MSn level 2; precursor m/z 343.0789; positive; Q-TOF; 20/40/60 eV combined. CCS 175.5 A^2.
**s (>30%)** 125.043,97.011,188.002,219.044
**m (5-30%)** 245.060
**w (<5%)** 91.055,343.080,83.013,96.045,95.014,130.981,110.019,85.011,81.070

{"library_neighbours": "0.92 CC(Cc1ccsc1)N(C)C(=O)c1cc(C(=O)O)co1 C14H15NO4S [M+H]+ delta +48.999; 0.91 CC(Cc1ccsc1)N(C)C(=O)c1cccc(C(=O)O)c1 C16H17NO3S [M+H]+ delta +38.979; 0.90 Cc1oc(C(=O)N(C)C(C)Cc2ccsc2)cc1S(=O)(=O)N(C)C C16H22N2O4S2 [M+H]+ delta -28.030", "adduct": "[M+H]+", "neutral_mass": "342.0708", "candidate_formulas": "C16H13F3O5 (+0.3 ppm), C14H18N2O4S2 (+2.4 ppm), C16H17Cl2FN2O (+4.2 ppm), C17H14F4OS (+4.3 ppm), C9H10F4N6O4 (+4.8 ppm); 109 CHNOPSFCl formulas within 10 ppm", "formula": "C14H18N2O4S2", "smiles": "CNS(=O)(=O)c1cc(C(=O)N(C)C(C)Cc2cccs2)co1"}
